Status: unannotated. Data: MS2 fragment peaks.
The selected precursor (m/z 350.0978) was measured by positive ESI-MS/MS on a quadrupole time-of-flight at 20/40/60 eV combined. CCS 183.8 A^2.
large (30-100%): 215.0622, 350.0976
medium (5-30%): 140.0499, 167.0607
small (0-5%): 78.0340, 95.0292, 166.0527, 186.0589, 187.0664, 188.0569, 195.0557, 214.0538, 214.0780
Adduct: [M+H]+
Formula: C16H16FN3O3S
Groups: amide, aniline nitrogen, benzene ring, pyridine, aryl fluoride
Smiles: C1C(NC(=O)c2cccnc2Nc2ccccc2F)CCS1(=O)=O
